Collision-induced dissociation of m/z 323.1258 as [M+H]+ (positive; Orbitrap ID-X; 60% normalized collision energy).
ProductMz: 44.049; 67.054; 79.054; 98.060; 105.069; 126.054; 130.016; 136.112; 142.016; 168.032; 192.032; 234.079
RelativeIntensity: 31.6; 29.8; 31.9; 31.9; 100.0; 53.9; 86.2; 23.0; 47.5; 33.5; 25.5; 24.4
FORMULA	C15H19ClN4O2
SMILES	CN1CC2(CC3CCC(C2)N3c2ncc(Cl)cn2)OCC1=O
